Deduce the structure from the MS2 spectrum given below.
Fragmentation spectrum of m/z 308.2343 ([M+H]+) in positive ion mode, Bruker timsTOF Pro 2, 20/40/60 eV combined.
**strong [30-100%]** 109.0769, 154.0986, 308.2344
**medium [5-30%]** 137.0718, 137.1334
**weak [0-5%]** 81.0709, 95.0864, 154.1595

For [M+H]+ the neutral molecule weighs 308.2343 - 1.0073 = 307.2270.
Formula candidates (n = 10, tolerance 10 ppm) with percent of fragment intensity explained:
C17H29N3O2 +3.4 ppm, 100%
C12H30ClN7 +6.2 ppm, 10%
C22H29N -9.7 ppm, 7%
Only C17H29N3O2 explains m/z 154.0986, assigning it to C7H12N3O+; C12H30ClN7 does not.
Fragments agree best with C17H29N3O2, which has 5 rings plus double bonds and a +3.4 ppm error.
Explained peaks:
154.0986 C7H12N3O+, loss of C10H18O
137.1334 C10H17+, loss of C7H13N3O2
137.0718 C7H9N2O+, loss of C10H21NO
109.0769 C6H9N2+, loss of C11H21NO2
95.0864 C7H11+, loss of C10H19N3O2
Here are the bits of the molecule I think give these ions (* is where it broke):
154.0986 *NC(=O)Cc1c(C)n[nH]c1C
137.1334 *CC1(*)CC(C)CC(C)(C)C1
137.0718 *C(=O)Cc1c(C)n[nH]c1C
109.0769 *Cc1c(C)n[nH]c1C
Best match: Cc1n[nH]c(C)c1CC(=O)NC1(CO)CC(C)CC(C)(C)C1 [C17H29N3O2]
A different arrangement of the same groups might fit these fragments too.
